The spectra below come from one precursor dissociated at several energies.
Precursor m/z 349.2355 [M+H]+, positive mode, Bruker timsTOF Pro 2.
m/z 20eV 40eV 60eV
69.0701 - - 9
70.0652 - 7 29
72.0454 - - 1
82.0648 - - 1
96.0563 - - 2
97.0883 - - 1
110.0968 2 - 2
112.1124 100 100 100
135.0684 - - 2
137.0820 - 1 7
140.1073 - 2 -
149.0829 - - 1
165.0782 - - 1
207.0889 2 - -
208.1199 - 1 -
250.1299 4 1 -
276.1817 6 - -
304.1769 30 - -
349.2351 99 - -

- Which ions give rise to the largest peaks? 304.1769 C15H22N5O2+, 112.1124 C7H14N+, 70.0652 C4H8N+
- Based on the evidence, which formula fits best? C17H28N6O2
- Compound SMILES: Cc1nnc2n1CC(C(=O)N(C)C)N(C(=O)CN1CCC(C)CC1)C2
